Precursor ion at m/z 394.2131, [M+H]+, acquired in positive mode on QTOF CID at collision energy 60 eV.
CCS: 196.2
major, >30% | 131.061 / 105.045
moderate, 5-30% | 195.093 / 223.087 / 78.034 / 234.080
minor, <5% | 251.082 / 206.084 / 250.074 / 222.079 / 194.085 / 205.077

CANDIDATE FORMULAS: C16H27N9OS (-0.3 ppm), C23H27N3O3 (+1.5 ppm), C18H27F4N3O2 (+4.8 ppm), C13H30F3N5O3S (+9.4 ppm); 61 CHNOPSFCl formulas within 10 ppm
FORMULA: C23H27N3O3
SMILES: c12ccccn1cc(COc1cccc(C(=O)N3CCCC(CC)(CO)C3)c1)n2
